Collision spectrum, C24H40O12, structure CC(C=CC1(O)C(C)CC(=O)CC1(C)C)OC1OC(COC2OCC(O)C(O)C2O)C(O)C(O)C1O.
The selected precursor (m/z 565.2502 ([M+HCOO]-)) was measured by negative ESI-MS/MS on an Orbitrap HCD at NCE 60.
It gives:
above 30% of base peak at m/z 59.0135, 71.0135, 73.0292, 89.0242, 101.0242, 153.0921, 225.1495.
5-30% at m/z 57.0342, 69.0343, 83.0136, 85.0292, 97.0293, 99.0086, 113.0243, 125.0242, 138.0687, 207.1389.
below 5% at m/z 55.0185, 115.0403.
